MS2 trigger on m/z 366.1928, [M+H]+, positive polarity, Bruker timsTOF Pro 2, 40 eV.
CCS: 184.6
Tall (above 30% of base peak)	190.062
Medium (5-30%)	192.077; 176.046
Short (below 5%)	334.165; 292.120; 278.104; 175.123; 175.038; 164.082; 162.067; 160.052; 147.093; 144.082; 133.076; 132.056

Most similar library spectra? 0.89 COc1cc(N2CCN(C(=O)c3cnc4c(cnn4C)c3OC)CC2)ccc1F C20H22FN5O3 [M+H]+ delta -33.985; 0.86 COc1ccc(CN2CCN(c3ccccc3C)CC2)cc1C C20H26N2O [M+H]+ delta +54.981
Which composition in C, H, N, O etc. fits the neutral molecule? C20H23N5O2
Which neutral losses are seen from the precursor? CH4O (methanol) to 334.165
Any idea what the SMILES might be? COc1c(C(=O)N2CC(C)CN(C)c3ccccc32)cnc2c1cnn2C
